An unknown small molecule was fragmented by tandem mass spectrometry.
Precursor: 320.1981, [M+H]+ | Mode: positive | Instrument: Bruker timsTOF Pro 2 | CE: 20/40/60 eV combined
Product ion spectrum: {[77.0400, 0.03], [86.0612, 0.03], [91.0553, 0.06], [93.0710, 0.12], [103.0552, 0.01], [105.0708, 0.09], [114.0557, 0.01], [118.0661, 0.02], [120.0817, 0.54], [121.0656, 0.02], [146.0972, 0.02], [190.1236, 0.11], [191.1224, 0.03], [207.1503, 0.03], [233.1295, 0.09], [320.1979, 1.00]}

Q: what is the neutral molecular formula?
C17H25N3O3
2D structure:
CC(=O)NC(C)C(=O)NCc1ccccc1CN1CCOCC1
